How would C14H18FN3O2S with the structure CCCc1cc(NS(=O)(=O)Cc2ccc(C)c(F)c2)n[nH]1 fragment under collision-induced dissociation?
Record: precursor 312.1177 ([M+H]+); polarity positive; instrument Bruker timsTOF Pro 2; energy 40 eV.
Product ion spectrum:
mz,intensity,formula
77.0387,41,C6H5+
96.0557,34,C4H6N3+
103.0545,82,C8H7+
123.0610,999,C8H8F+
126.1031,60,C6H12N3+
130.0077,41,
138.1033,81,
172.0546,86,
CCS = 167.6
